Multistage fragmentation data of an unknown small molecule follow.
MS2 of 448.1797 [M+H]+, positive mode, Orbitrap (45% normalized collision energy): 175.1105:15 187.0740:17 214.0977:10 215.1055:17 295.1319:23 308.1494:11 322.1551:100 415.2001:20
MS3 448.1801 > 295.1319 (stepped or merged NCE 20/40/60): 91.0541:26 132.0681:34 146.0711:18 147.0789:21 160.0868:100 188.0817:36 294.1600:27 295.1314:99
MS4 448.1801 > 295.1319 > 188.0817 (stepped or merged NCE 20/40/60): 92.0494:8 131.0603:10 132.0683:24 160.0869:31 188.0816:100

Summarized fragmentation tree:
C24H26N5O2S+ -(C7H9N2S)-> C17H17N3O2+ -(C7H7O)-> C10H10N3O+
What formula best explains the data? C24H25N5O2S
Connectivity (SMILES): S(Cc1nc2cc(NC(=O)COc3cccc(C)c3)ccc2n1CC)c1nccc(C)n1
